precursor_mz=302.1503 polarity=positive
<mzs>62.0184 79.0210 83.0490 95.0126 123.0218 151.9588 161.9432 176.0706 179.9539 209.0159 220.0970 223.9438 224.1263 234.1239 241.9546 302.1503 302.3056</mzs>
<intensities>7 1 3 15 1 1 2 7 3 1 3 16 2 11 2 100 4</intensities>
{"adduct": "[M+H]+", "candidate_formulas": "C16H19N3O3 (+1.3 ppm), C9H25ClN5O2P (-1.4 ppm), C10H25Cl2N5O (-2.0 ppm), C13H23ClF3NO (+3.3 ppm); 16 CHNOPSFCl formulas within 5 ppm", "formula": "C16H19N3O3", "precursor_ion": "C16H20N3O3+", "groups": "amide, piperidine, furan", "smiles": "O=C(c1ccco1)N1CCC(Cc2nc(C3CC3)no2)CC1", "instrument": "Orbitrap ID-X", "collision_energy": "NCE 20"}
